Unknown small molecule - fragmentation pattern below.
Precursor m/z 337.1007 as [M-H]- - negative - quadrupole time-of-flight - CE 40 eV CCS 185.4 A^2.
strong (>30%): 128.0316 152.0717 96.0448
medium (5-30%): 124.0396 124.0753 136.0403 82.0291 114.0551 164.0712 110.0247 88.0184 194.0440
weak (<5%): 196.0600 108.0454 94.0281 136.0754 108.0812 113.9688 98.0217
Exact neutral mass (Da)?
338.1078
Which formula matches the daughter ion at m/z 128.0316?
C6H4F2N-
Lost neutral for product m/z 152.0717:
C8H5F2NO2
Formula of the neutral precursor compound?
C16H16F2N2O4
Q: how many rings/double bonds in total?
9
Detected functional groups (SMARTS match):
carboxylic acid; amide; lactam; benzene ring; aryl fluoride
Structure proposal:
C1C(C(=O)NC2(C(=O)O)CCC2)CC(=O)N1c1cc(F)cc(F)c1
